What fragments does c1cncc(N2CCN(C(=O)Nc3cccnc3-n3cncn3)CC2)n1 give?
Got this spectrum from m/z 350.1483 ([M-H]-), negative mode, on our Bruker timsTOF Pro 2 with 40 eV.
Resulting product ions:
68.025  7
94.041  77
108.056  16
133.052  13
158.035  13
159.031  55
163.099  100
186.043  36
